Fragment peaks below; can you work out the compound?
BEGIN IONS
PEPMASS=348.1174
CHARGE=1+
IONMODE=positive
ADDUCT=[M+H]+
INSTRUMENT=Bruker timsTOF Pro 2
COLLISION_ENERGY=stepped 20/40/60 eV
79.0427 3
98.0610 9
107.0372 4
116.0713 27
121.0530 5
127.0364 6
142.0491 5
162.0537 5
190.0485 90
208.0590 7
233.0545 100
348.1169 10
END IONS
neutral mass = 347.1093
precursor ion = C14H17F3N3O4+
fragments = 233.0545 C9H8F3N2O2+; 190.0485 C8H7F3NO+; 162.0537 C7H7F3N+; 116.0713 C5H10NO2+; 98.0610 C5H8NO+
formula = C14H16F3N3O4
rdbe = 7
groups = carboxylic acid, urea, pyridine, pyrrolidine, trifluoromethyl
name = 1-({[6-(2,2,2-trifluoroethoxy)pyridin-2-yl]methyl}carbamoyl)pyrrolidine-3-carboxylic acid
smiles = O=C(O)C1CCN(C(=O)NCc2cccc(OCC(F)(F)F)n2)C1
